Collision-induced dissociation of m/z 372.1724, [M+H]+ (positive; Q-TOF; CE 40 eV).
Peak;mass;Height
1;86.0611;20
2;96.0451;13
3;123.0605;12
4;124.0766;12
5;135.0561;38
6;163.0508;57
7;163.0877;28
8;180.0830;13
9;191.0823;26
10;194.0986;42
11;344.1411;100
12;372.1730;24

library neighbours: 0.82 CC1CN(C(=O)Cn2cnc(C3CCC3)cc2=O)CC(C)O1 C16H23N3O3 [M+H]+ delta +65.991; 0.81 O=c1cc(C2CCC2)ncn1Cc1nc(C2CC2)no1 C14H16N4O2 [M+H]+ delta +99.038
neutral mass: 371.1645
candidate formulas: C20H22FN3O3 (+1.6 ppm), C20H25N3O2S (-4.4 ppm), C18H22ClN7 (+7.0 ppm), C10H26FN9OS2 (-9.3 ppm); 71 CHNOPSFCl formulas within 10 ppm
formula: C20H22FN3O3
fragments: 344.1411 C18H19FN3O3+, 194.0986 C11H13FNO+, 180.0830 C10H11FNO+, 123.0605 C8H8F+, 86.0611 C4H8NO+
smiles: O=C(Cn1cnc(C2CCC2)cc1=O)N1CCOC(c2ccc(F)cc2)C1
